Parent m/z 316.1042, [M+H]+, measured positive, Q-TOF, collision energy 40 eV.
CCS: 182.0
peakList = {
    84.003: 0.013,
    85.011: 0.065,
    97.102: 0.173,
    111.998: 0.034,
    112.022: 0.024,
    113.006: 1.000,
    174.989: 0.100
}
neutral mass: 315.0963
precursor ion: C14H22NO3S2+
fragments: 174.989 C6H7O2S2+, 97.102 C7H13+, 85.011 C4H5S+
formula: C14H21NO3S2
rdbe: 5
groups: amide; sulfone; thiophene
smiles: CC1CCC(C(=O)NCc2ccc(S(C)(=O)=O)s2)CC1
